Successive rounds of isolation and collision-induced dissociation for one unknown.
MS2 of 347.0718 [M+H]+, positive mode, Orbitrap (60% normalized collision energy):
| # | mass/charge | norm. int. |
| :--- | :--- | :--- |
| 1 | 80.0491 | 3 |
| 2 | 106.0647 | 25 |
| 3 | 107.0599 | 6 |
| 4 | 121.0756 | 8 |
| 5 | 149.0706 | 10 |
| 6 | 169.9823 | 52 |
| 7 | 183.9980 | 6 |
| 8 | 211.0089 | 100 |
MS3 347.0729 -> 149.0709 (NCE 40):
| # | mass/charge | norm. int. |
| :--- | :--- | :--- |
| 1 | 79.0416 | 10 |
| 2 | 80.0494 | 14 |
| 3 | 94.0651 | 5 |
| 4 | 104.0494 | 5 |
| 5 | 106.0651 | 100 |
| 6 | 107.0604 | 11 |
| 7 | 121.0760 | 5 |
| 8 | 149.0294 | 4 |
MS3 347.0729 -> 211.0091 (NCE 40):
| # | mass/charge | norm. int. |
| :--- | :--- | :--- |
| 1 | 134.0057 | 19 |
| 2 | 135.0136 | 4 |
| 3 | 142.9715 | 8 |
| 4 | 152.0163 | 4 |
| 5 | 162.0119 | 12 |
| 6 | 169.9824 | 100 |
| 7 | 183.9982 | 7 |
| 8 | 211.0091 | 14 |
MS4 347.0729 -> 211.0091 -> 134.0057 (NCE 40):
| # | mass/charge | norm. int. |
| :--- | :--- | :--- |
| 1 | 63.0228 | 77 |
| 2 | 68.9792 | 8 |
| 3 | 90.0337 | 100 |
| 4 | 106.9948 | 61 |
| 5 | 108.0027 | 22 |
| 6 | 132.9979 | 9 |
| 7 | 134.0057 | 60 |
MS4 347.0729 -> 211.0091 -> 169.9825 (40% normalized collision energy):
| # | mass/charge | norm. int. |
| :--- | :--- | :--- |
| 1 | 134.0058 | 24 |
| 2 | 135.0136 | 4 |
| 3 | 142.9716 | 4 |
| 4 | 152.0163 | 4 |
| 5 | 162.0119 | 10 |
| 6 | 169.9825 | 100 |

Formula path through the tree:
C16H16ClN4OS+ -(C8H7ClN2S)-> C8H9N2O+
C16H16ClN4OS+ -(C7H8N2O)-> C9H8ClN2S+ -(C2H4ClN)-> C7H4NS+
C16H16ClN4OS+ -(C7H8N2O)-> C9H8ClN2S+ -(C2H3N)-> C7H5ClNS+
Question: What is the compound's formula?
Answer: C16H15ClN4OS
Question: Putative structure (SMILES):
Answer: N(C)(CC(=O)NCc1ccncc1)c1nc2c(Cl)cccc2s1
